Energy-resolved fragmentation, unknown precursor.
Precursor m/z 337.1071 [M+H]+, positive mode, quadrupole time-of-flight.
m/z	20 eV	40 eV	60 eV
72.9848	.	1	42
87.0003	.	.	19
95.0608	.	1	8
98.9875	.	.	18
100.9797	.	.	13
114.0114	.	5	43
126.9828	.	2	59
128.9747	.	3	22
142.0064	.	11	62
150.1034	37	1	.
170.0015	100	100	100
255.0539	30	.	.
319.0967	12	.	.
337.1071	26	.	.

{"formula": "C15H17ClN4O3", "smiles": "COc1ncc(C(=O)NC2CCOC2c2cnn(C)c2)cc1Cl", "name": "5-chloro-6-methoxy-N-[(2R,3S)-2-(1-methyl-1H-pyrazol-4-yl)oxolan-3-yl]pyridine-3-carboxamide"}
